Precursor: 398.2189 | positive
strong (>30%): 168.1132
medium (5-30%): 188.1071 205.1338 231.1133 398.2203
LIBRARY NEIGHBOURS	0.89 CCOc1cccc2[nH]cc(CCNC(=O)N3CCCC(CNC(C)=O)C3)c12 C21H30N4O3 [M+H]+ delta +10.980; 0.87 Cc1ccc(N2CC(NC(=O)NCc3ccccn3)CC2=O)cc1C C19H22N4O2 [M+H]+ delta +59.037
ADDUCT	[M+H]+
NEUTRAL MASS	397.2114
FORMULA	C21H27N5O3
FRAGMENTS	231.1133 C13H15N2O2+, 205.1338 C12H17N2O+, 188.1071 C12H14NO+, 168.1132 C8H14N3O+
SMILES	O=C(Nc1cnn(CC2CCCO2)c1)NC(CN1CCCC1=O)c1ccccc1
INSTRUMENT	Orbitrap ID-X
COLLISION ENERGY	NCE 15%
